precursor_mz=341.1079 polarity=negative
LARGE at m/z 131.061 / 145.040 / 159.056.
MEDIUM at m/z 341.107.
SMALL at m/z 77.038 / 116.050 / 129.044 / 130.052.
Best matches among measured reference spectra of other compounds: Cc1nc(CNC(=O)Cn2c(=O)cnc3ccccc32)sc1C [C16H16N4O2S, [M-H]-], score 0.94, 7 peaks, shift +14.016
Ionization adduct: [M-H]-
Mass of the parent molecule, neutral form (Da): 342.1150
Which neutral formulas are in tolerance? C17H18N4O2S (+0.4 ppm), C10H18N10S2 (-1.6 ppm), C19H16F2N2O2 (-8.2 ppm), C13H19F4N2O2P (+9.2 ppm); 75 CHNOPSFCl formulas within 10 ppm
Predicted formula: C17H18N4O2S
Main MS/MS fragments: 159.056 C9H7N2O-, 145.040 C8H5N2O-, 131.061 C8H7N2-
Functional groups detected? amide; benzene ring; thiazole
Give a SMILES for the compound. c1ccc2c(c1)ncc(=O)n2CC(=O)NCc1nc(C(C)C)cs1
Which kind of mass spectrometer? Bruker timsTOF Pro 2
CE: stepped 20/40/60 eV
Collision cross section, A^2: 195.8
